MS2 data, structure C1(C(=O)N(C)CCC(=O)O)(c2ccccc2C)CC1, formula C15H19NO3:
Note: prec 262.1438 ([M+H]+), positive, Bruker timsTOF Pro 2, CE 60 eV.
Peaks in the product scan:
- Abundant: 91.0542 [C7H7+] / 116.0619 [C9H8+]
- Less abundant: 65.0386 / 115.0548 [C9H7+] / 129.0702 [C10H9+] / 131.0856 [C10H11+]
- Low abundance: 103.0539 [C8H7+] / 128.0635 [C10H8+]
